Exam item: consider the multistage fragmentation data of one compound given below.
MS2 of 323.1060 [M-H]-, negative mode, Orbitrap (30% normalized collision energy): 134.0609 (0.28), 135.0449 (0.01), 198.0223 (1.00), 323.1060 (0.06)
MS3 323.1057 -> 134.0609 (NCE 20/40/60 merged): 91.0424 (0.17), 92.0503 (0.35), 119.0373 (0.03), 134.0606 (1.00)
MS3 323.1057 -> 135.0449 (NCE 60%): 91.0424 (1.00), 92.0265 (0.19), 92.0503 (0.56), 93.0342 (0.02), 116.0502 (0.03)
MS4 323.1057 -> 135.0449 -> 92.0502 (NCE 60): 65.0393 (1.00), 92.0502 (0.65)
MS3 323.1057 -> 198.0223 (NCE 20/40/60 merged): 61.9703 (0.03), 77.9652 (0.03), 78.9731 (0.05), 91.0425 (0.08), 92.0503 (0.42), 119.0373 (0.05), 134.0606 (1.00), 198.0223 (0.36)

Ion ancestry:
C15H19N2O4S- -(C7H11NO)-> C8H8NO3S-
formula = C15H20N2O4S
name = acetohexamide
smiles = CC(=O)c1ccc(S(=O)(=O)NC(=O)NC2CCCCC2)cc1
